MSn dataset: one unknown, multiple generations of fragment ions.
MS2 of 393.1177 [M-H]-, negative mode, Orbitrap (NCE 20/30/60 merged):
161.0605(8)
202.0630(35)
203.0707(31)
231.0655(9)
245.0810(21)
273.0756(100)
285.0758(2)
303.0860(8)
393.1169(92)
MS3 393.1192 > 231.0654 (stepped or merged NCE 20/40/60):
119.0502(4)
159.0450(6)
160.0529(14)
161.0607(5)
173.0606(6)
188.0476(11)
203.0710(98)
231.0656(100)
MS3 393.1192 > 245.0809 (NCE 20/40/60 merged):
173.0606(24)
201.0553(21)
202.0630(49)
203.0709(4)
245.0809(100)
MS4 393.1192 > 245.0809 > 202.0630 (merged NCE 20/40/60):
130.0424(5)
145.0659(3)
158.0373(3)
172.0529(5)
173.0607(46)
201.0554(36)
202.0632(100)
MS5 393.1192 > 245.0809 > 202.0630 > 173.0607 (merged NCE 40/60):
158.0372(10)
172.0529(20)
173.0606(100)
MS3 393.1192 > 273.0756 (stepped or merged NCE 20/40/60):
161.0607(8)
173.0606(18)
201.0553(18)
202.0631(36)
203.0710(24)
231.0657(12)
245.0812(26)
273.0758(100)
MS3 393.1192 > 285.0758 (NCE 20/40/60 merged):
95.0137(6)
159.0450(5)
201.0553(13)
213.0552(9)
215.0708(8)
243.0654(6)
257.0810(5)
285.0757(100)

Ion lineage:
C19H21O9- -(C6H10O5)-> C13H11O4-
C19H21O9- -(C5H8O5)-> C14H13O4- -(C2H3O)-> C12H10O3- -(CHO)-> C11H9O2-
C19H21O9- -(C4H8O4)-> C15H13O5-
C19H21O9- -(C3H8O4)-> C16H13O5-
formula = C19H22O9
name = Aloeresin B
smiles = CC(=O)Cc1cc(=O)c2c(C)cc(O)c(C3OC(CO)C(O)C(O)C3O)c2o1
